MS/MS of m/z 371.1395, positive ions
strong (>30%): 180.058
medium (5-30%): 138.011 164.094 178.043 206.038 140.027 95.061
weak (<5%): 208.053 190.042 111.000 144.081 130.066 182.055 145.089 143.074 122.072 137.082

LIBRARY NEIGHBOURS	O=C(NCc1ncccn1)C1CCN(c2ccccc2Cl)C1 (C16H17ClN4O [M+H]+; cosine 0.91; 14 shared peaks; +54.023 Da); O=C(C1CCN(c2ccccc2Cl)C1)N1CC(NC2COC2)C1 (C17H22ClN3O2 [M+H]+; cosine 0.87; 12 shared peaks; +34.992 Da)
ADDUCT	[M+H]+
CANDIDATE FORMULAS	C16H18N8OS (-0.6 ppm), C14H27ClN2O5S (-1.9 ppm), C18H19ClN6O (+3.6 ppm); 106 CHNOPSFCl formulas within 10 ppm
FORMULA	C18H19ClN6O
SMILES	CN(C)c1cnc(-c2noc(C3CCN(c4ccccc4Cl)C3)n2)cn1
INSTRUMENT	Bruker timsTOF Pro 2
COLLISION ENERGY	40 eV
CCS	188.3
